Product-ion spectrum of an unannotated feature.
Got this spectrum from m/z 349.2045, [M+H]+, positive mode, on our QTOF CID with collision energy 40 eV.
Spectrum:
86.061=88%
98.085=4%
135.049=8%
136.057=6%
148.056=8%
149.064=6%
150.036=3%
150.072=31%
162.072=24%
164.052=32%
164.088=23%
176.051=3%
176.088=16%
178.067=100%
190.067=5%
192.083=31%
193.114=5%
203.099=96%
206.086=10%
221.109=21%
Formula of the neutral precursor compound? C18H25FN4O2
Molecular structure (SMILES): CCN1CCC(NC(=O)c2cc(F)ccc2N2CCN(C)CC2)C1=O
